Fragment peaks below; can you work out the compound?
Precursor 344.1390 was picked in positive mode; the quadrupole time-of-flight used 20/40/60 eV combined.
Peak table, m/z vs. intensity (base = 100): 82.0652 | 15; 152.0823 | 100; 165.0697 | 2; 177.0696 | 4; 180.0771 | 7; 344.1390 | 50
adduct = [M+H]+
formula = C13H21N5O4S
smiles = CS(=O)(=O)N1CCN(C(=O)Cn2nc3n(c2=O)CCCC3)CC1
